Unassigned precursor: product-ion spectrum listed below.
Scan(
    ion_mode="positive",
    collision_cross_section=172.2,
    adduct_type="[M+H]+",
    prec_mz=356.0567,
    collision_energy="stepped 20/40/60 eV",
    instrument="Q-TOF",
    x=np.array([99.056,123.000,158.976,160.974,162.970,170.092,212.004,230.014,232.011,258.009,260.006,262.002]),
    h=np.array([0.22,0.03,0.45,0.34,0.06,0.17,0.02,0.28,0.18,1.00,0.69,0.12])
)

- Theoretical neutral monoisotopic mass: 355.0490
- Deduce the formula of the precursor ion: C15H16Cl2N3O3+
- Which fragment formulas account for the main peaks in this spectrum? 258.009 C11H10Cl2NO2+; 230.014 C10H10Cl2NO+; 170.092 C7H12N3O2+; 158.976 C7H5Cl2+; 123.000 C7H4Cl+; 99.056 C4H7N2O+
- Which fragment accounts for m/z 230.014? C10H10Cl2NO+
- Product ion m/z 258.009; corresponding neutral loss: C4H6N2O
- Formula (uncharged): C15H15Cl2N3O3
- How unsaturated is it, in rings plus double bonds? 9
- Substructures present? amide; benzene ring; aryl chloride
- Proposed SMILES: Cc1cc(NC(=O)CN(C)C(=O)Cc2ccc(Cl)c(Cl)c2)no1
